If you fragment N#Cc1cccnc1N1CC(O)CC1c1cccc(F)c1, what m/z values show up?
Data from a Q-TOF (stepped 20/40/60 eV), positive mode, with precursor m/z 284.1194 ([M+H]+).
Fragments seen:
- over 30%: 162.067 [C8H8N3O+] 147.061 [C10H8F+] 266.109 [C16H13FN3+] 120.056 284.120 [C16H15FN3O+] 146.054 [C10H7F+]
- 5 to 30%: 134.072 127.055 107.061 [C6H7N2+] 103.030 132.056 157.064
